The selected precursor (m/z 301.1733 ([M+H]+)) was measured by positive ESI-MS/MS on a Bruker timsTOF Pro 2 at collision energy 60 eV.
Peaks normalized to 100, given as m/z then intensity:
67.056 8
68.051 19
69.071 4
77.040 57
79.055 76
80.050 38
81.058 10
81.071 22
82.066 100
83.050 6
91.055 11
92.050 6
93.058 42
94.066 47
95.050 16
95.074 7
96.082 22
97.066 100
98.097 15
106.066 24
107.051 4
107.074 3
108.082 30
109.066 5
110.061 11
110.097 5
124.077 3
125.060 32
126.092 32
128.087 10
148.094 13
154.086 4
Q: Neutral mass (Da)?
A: 300.1649
Q: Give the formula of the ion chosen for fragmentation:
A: C15H23F2N2O2+
Q: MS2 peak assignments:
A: 126.092 C7H12NO+, 97.066 C6H9O+, 82.066 C5H8N+
Q: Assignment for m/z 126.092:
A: C7H12NO+
Q: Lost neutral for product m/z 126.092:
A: C8H11F2NO
Q: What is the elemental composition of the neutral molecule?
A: C15H22F2N2O2
Q: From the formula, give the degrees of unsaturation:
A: 5
Q: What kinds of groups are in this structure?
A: amide, secondary amine, piperidine, pyrrolidine
Q: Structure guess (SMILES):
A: FC1(F)CC12CCN(C(=O)C13CNCC1CCOC3)CC2
